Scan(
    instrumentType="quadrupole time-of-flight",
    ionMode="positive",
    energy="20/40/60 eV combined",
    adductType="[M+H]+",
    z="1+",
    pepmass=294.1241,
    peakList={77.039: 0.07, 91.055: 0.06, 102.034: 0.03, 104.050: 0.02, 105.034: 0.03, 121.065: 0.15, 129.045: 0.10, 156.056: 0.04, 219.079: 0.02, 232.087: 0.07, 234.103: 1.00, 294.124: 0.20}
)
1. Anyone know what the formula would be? C17H15N3O2
2. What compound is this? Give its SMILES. COC(C(=O)Nc1ccc2nccnc2c1)c1ccccc1
